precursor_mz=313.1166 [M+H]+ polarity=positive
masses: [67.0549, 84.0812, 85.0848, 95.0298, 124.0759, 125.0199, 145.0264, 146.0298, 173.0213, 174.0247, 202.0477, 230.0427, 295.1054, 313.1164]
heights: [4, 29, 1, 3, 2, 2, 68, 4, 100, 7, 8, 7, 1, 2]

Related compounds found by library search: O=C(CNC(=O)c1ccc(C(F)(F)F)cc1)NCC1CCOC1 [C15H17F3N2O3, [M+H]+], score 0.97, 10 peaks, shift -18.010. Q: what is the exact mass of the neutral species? 312.1086. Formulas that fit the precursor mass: C12H16F4N2O3 (-1.2 ppm), C15H15F3N2O2 (+2.4 ppm), C13H12N8O2 (+3.2 ppm), C8H12F4N8O (+7.4 ppm), C12H19F3N2O2S (-8.4 ppm); 52 CHNOPSFCl formulas within 10 ppm. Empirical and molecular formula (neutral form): C15H15F3N2O2. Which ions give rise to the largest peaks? 230.0427 C10H7F3NO2+, 202.0477 C9H7F3NO+, 173.0213 C8H4F3O+, 145.0264 C7H4F3+, 84.0812 C5H10N+, 67.0549 C5H7+. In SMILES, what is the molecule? FC(F)(F)c1ccccc1C(=O)NCC(=O)N1CC2(CC2)C1. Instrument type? Bruker timsTOF Pro 2. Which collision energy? stepped 20/40/60 eV. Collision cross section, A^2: 167.9.
